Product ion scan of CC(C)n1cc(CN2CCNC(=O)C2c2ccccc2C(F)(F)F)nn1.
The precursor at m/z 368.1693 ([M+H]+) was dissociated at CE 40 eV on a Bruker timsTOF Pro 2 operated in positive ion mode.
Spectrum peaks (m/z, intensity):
(229.0949,249) C11H12F3N2+ / (228.0870,283) / (224.0751,849) / (207.0738,206) / (205.0777,999) C11H10FN2O+ / (195.0732,161) C10H9F2N2+ / (185.0717,852) C11H9N2O+ / (177.0831,506) / (174.0530,238) C8H7F3N+ / (157.0766,258) C10H9N2+ / (96.0810,810) / (94.0655,429) / (81.0572,807) / (80.0493,618) / (79.0539,236) C6H7+ / (77.0387,245) C6H5+
CCS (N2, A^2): 181.5
